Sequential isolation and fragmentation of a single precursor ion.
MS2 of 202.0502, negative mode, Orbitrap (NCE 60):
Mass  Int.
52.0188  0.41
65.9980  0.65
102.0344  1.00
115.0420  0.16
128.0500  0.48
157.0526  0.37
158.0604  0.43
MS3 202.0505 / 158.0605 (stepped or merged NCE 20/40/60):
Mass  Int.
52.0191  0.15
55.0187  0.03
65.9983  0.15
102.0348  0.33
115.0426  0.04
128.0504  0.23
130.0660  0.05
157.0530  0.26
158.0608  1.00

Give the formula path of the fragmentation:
C11H8NO3-, minus CO2 gives C10H8NO-
In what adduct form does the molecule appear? [M-H]-
Anyone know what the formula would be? C11H9NO3
Please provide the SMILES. c1ccc2c(c1)c(=O)cc(C(=O)O)n2C
